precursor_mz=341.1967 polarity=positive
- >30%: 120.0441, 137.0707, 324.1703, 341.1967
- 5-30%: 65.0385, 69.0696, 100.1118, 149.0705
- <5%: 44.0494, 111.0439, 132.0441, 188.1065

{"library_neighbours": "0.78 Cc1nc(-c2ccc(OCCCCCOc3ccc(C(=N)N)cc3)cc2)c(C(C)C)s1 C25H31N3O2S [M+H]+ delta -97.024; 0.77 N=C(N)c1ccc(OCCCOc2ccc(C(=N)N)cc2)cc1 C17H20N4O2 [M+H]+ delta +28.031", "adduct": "[M+H]+", "neutral_mass": "340.1899", "candidate_formulas": "C19H24N4O2 (-1.5 ppm), C16H30F2O3S (+3.1 ppm), C12H24N10S (-3.5 ppm); 20 CHNOPSFCl formulas within 5 ppm", "formula": "C19H24N4O2", "fragments": "324.1703 C19H22N3O2+, 137.0707 C7H9N2O+, 120.0441 C7H6NO+", "neutral_losses": "H3N (ammonia) to 324.1703", "class": "Phenol ethers", "groups": "benzene ring", "smiles": "N=C(N)c1ccc(OCCCCCOc2ccc(C(=N)N)cc2)cc1", "name": "pentamidine", "instrument": "Orbitrap ID-X, MSn scans merged into one pseudo-MS2", "collision_energy": "merged NCE 20/30/40/60"}
